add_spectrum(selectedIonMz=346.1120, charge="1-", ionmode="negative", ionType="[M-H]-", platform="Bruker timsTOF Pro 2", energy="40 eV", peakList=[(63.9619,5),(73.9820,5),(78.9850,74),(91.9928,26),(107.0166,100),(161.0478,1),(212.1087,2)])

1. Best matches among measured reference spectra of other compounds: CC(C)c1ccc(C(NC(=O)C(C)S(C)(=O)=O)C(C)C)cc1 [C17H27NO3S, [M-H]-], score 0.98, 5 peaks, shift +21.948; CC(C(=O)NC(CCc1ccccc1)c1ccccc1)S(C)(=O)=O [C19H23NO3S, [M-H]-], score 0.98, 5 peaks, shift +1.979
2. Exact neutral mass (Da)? 347.1191
3. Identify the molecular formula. C18H21NO4S
4. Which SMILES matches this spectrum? Cc1cc(C)cc(Oc2ccc(NC(=O)C(C)S(C)(=O)=O)cc2)c1
5. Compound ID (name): N-[4-(3,5-dimethylphenoxy)phenyl]-2-methanesulfonylpropanamide
